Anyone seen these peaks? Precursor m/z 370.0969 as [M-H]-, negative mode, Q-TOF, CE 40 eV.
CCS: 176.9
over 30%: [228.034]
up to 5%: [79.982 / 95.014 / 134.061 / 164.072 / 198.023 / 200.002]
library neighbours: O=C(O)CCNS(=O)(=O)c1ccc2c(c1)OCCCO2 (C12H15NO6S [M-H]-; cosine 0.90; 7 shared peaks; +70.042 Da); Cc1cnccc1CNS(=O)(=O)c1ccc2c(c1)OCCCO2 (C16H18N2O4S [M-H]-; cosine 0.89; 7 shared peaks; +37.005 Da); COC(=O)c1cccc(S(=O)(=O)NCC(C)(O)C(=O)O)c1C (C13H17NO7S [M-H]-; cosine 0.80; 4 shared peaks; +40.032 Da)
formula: C16H21NO7S
precursor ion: C16H20NO7S-
smiles: O=C(O)C1(CNS(=O)(=O)c2ccc3c(c2)OCCCO3)CCOCC1
name: 4-[(3,4-dihydro-2H-1,5-benzodioxepine-7-sulfonamido)methyl]oxane-4-carboxylic acid
